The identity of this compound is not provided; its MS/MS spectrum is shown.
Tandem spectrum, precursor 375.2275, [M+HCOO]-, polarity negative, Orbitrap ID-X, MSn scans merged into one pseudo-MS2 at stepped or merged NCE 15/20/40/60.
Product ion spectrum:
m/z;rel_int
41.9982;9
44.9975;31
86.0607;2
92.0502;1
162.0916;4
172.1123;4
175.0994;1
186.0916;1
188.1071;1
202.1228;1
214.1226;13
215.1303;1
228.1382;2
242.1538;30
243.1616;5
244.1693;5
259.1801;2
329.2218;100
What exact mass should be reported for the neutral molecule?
330.2307
Give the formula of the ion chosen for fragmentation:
C21H31N2O4-
Major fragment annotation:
329.2218 C20H29N2O2-, 244.1693 C16H22NO-, 242.1538 C16H20NO-, 214.1226 C14H16NO-, 172.1123 C12H14N-, 162.0916 C10H12NO-, 41.9982 CNO-
State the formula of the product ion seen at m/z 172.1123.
C12H14N-
Which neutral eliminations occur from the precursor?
CH2O2 (formic acid from the adduct) to 329.2218
Characteristic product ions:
41.9982 = cyanate
Proposed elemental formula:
C20H30N2O2
Ring/double-bond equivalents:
7
Which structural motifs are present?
amide; benzene ring
What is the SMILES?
CC(C)NC(=O)C1(c2ccc(NC(=O)C(C)C)cc2)CCCCC1
